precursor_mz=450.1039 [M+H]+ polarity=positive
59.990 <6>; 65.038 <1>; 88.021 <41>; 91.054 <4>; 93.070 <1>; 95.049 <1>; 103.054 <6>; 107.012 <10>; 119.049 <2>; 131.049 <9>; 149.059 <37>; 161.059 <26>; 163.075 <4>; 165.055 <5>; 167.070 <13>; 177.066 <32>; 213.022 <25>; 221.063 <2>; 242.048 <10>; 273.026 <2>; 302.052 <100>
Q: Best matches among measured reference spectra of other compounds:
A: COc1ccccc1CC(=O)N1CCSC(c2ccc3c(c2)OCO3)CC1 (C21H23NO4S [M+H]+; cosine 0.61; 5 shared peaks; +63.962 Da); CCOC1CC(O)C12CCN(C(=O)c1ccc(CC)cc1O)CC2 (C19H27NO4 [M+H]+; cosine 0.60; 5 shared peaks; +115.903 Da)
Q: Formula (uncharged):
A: C21H23NO6S2
Q: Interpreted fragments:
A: 302.052 C12H16NO4S2+; 242.048 C10H12NO4S+; 213.022 C9H9O4S+; 161.059 C10H9O2+; 149.059 C9H9O2+; 131.049 C9H7O+; 107.012 C6H3O2+; 88.021 C3H6NS+
Q: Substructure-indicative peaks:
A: 91.054 = benzyl/tropylium
Q: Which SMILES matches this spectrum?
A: O=S(=O)(c1ccc2c(c1)OCCCO2)N1CCSC(c2ccc3c(c2)OCO3)CC1
Q: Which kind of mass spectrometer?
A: Orbitrap ID-X
Q: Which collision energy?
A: stepped or merged NCE 15/20/60
